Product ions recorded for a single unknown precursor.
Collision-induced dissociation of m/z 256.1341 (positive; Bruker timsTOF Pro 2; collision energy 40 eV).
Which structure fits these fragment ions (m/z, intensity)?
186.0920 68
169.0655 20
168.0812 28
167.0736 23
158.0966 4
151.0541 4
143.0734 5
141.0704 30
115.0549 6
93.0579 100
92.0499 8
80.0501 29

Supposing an [M+H]+ ion, M works out to 256.1341 - 1.0073 = 255.1268 Da.
Only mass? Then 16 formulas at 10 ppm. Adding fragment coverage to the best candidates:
C7H19FN5O2P +3.1 ppm, 79%
C16H17NO2 +3.5 ppm, 99%
C9H14FN7O +9.6 ppm, 99%
Fragment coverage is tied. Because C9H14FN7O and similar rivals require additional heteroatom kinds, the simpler C16H17NO2 is chosen (+3.5 ppm; RDBE 9).
Explained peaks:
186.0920 C12H12NO+, loss of C4H6O
169.0655 C12H9O+, loss of C4H9NO
168.0812 C12H10N+, loss of C4H8O2
167.0736 C12H9N+, loss of C4H9O2
141.0704 C11H9+, loss of C5H9NO2
93.0579 C6H7N+, loss of C10H11O2
80.0501 C5H6N+, loss of C11H12O2
Structural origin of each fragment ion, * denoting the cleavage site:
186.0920 *Nc1cccc(Oc2ccccc2)c1
169.0655 *c1cccc(Oc2ccccc2)c1
93.0579 *Nc1cccc(*)c1
Conclusion: N-(3-phenoxyphenyl)butanamide, C16H17NO2, CCCC(=O)Nc1cccc(Oc2ccccc2)c1.
